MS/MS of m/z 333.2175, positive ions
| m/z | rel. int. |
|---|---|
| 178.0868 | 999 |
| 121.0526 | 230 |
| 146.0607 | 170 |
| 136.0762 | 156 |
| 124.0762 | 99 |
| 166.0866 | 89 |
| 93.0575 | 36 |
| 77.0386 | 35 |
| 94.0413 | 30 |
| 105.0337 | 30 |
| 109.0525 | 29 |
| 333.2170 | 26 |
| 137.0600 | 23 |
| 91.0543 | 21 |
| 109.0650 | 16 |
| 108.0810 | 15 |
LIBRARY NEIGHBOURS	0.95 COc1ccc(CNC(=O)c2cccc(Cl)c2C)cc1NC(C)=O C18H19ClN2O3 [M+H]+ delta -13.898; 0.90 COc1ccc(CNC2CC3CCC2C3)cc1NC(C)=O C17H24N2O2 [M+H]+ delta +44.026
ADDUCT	[M+H]+
FORMULA	C19H28N2O3
GROUPS	amide; methoxy; benzene ring
SMILES	COc1ccc(CNC(=O)CC2CCCCCC2)cc1NC(C)=O
INSTRUMENT	Bruker timsTOF Pro 2
COLLISION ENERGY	20/40/60 eV combined
CCS	182.2
